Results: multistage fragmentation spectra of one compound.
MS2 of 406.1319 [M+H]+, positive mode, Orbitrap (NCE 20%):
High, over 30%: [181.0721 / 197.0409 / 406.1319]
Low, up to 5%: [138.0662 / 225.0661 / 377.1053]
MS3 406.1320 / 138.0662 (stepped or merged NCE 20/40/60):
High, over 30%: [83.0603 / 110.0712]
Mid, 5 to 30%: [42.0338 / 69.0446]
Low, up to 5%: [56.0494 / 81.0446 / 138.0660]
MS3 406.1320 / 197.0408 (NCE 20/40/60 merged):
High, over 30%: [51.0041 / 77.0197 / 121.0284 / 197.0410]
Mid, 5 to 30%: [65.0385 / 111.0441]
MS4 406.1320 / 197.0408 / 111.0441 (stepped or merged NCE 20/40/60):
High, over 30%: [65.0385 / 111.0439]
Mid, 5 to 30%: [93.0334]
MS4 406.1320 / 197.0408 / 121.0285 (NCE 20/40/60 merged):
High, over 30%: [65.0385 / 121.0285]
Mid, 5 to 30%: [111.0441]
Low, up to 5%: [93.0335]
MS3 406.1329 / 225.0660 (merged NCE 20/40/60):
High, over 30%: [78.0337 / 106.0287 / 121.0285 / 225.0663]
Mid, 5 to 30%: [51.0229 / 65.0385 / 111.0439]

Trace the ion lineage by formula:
C18H18F2N5O4+, minus C12H10F2N2O3 gives C6H8N3O+
C18H18F2N5O4+, minus C8H11N5O2 gives C10H7F2O2+, minus C3H2F2 gives C7H5O2+
C18H18F2N5O4+, minus C5H9F2N3O2 gives C13H9N2O2+
- Elemental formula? C18H17F2N5O4
- Structure, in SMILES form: Cn1ccnc1C1(CNC(=O)c2ccc(OC3CC3(F)F)cc2)NC(=O)NC1=O
